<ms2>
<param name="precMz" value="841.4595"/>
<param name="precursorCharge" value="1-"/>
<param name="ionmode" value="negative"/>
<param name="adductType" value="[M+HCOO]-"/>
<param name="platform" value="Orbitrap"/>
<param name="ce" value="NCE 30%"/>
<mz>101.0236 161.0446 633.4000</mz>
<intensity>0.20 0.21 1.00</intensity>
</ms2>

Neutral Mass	796.4609
Formula	C42H68O14
Fragments	633.4000 C36H57O9-
Smiles	CC1(C)CCC2(C(=O)OC3OC(CO)C(O)C(O)C3O)C(O)CC3(C)C(=CCC4C5(C)CCC(OC6OC(CO)C(O)C(O)C6O)C(C)(C)C5CCC43C)C2C1
Name	Eclalbasaponin I
Reported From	Eclipta prostrata, Eclipta alba
